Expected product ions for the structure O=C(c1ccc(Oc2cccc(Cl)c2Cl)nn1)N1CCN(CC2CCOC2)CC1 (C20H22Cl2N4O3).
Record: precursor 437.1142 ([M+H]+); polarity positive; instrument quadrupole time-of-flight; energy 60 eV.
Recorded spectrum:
tall, over 30% at m/z 182.9769, 310.0154, 160.9562, 132.9613, 266.9761, 265.9892, 238.9732, 306.0208.
medium, 5 to 30% at m/z 128.1079, 144.9613, 280.9882, 336.0302, 240.9938, 97.0767, 159.9719, 172.9676, 243.0326, 176.0030, 279.0092, 98.0845.
CCS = 199.0
